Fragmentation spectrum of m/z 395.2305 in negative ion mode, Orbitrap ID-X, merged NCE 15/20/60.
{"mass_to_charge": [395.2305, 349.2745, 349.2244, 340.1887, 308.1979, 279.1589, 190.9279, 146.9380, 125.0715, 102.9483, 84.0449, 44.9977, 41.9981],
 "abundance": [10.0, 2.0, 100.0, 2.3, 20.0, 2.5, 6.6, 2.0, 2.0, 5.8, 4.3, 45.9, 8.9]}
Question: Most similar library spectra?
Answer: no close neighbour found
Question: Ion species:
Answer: [M+HCOO]-
Question: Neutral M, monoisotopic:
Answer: 350.2318
Question: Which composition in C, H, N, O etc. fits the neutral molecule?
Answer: C18H30N4O3
Question: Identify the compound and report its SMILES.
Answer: O1CCN(C2(CNC(=O)Nc3c(C)noc3CC)CCCCC2)CC1
